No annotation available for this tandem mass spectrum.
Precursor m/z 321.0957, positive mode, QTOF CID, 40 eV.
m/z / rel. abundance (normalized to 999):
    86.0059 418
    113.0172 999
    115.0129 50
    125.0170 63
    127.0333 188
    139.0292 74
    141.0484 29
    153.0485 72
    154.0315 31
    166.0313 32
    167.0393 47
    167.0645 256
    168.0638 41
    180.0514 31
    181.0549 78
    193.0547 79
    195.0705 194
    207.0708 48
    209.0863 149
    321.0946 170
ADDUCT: [M+H]+
PRECURSOR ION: C13H17N6S2+
FRAGMENTS: 209.0863 C9H13N4S+; 195.0705 C8H11N4S+; 193.0547 C8H9N4S+; 181.0549 C7H9N4S+; 167.0645 C8H11N2S+; 127.0333 C5H7N2S+; 113.0172 C4H5N2S+; 86.0059 C3H4NS+
FORMULA: C13H16N6S2
SMILES: Cc1cn2nc(N3CCN(c4nccs4)C(C)C3)sc2n1
NAME: 2-methyl-4-{6-methylimidazo[2,1-b][1,3,4]thiadiazol-2-yl}-1-(1,3-thiazol-2-yl)piperazine
